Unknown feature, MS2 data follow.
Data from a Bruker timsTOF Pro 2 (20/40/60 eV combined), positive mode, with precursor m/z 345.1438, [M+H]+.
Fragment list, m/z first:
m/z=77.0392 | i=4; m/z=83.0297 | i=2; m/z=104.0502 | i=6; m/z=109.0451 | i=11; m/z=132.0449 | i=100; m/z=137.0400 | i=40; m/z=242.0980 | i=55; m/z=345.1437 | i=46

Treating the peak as [M+H]+ leaves a neutral of 345.1438 - 1.0073 = 344.1365 Da.
Elemental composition C19H21FN2OS (+1.9 ppm, RDBE 10), picked from 71 formulas within 10 ppm.
Fragment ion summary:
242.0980 C15H13FNO+, loss of C4H9NS
137.0400 C8H6FO+, loss of C11H16N2S
132.0449 C8H6NO+, loss of C11H16FNS
109.0451 C7H6F+, loss of C12H16N2OS; fluorobenzyl
The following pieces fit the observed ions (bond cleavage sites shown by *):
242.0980 *Cc1ccccc1NC(=O)c1cccc(C)c1F
137.0400 *C(=O)c1cccc(C)c1F
109.0451 *c1cccc(C)c1F
So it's c1ccc(C(=O)Nc2ccccc2CN2CCSCC2)c(F)c1C, which fits C19H21FN2OS.
